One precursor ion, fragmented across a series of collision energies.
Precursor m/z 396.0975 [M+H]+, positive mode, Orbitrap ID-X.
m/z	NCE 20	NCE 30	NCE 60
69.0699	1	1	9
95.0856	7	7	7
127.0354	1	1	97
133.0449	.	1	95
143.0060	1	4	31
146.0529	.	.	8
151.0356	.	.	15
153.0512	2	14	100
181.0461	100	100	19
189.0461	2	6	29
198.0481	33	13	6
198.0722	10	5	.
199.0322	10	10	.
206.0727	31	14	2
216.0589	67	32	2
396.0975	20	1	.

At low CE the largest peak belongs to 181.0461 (C10H7F2O+); by high CE, 153.0512 (C9H7F2+) is largest.
FRAGMENTS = 216.0589 C10H12ClFNO+, 206.0727 C12H13ClN+, 199.0322 C10H9ClFO+, 198.0722 C10H10F2NO+, 198.0481 C10H10ClFN+, 181.0461 C10H7F2O+, 153.0512 C9H7F2+, 151.0356 C9H5F2+
FORMULA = C20H17ClF3NO2
SMILES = O=C(NC1CCOC1c1ccc(Cl)c(F)c1)C1CC1c1c(F)cccc1F
